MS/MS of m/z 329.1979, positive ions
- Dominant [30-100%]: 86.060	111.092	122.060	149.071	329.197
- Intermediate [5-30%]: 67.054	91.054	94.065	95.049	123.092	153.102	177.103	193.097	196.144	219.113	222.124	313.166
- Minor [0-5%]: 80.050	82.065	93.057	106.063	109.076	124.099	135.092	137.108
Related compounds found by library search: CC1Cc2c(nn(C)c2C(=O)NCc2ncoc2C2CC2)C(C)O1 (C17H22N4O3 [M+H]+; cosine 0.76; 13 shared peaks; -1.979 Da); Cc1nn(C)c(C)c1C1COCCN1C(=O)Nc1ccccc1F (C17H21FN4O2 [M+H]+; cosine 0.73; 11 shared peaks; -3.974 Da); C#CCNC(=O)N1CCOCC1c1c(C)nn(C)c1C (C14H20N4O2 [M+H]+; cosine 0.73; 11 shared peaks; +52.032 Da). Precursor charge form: [M+H]+. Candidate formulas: C12H30Cl2N6 (-0.8 ppm), C18H24N4O2 (+2.1 ppm), C17H29ClN2O2 (-3.5 ppm), C13H22F2N8 (-8.9 ppm); 29 CHNOPSFCl formulas within 10 ppm. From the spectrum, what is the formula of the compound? C18H24N4O2. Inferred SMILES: Cc1cccc(NC(=O)N2CCOCC2c2c(C)nn(C)c2C)c1. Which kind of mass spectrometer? Bruker timsTOF Pro 2. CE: stepped 20/40/60 eV. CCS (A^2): 185.3.
